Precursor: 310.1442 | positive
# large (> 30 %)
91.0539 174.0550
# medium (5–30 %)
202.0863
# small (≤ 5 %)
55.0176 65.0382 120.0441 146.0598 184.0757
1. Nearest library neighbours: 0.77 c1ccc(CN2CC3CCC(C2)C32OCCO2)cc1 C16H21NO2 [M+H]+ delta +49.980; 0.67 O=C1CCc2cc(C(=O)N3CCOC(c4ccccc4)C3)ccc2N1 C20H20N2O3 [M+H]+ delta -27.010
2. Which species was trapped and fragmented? [M+H]+
3. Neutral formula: C19H19NO3
4. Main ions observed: 202.0863 C12H12NO2+; 174.0550 C10H8NO2+; 91.0539 C7H7+
5. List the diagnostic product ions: 91.0539 = benzyl/tropylium
6. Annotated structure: c1(=O)c(CCCOCc2ccccc2)c(O)[nH]c2ccccc12
7. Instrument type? Orbitrap ID-X
8. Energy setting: NCE 60
